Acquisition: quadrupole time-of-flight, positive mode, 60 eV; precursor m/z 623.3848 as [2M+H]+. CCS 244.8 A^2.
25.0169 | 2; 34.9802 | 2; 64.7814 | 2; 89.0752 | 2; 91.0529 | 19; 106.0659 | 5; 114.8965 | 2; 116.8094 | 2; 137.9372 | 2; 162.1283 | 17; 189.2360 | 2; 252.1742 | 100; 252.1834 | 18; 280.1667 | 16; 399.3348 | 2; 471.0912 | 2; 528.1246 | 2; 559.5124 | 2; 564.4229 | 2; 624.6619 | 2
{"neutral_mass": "311.1885", "formula": "C20H25NO2", "fragments": "252.1742 C18H22N+; 162.1283 C11H16N+; 91.0529 C7H7+", "smiles": "COC(C(=O)NCC(c1ccccc1)C(C)C)c1ccccc1", "name": "2-methoxy-N-(3-methyl-2-phenylbutyl)-2-phenylacetamide"}
